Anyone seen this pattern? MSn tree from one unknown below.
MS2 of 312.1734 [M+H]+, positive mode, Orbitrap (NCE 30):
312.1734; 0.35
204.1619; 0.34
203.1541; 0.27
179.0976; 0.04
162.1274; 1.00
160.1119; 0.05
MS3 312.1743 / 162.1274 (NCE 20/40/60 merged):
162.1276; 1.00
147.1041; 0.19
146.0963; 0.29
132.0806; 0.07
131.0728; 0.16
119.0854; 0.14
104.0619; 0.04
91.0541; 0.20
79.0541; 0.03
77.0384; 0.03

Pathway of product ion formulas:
C15H26N3O2S+, minus C4H10N2O2S gives C11H16N+
{"formula": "C15H25N3O2S", "smiles": "Cc1cc(C)c(N2CCN(S(=O)(=O)N(C)C)CC2)c(C)c1"}
